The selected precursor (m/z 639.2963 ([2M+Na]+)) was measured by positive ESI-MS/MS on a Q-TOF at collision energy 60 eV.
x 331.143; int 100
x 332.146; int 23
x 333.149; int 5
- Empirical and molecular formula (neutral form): C16H21FN2O3
